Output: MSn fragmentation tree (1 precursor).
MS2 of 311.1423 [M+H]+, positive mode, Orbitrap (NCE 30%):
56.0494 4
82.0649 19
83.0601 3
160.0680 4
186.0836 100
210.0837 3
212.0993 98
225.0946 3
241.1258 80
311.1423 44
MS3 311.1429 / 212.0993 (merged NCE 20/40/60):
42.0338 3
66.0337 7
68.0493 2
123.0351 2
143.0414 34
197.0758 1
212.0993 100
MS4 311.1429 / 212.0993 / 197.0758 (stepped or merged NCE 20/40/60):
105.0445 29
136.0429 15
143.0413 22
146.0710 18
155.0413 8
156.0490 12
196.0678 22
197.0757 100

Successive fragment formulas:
C13H17F2N6O+, minus C3H5N3O gives C10H12F2N3+, minus CH3 gives C9H9F2N3+
{"formula": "C13H16F2N6O", "smiles": "Cc1nc(C(F)F)cc(N2CCN(Cc3ncon3)CC2)n1", "name": "4-(difluoromethyl)-2-methyl-6-{4-[(1,2,4-oxadiazol-3-yl)methyl]piperazin-1-yl}pyrimidine"}
